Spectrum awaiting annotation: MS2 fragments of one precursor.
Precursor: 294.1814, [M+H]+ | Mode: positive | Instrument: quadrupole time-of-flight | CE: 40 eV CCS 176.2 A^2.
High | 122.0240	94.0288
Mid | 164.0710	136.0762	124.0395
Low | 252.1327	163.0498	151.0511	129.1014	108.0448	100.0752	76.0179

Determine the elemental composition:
C15H23N3O3
What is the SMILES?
CC(C)Oc1cncc(C(=O)N2CC(O)C(N(C)C)C2)c1
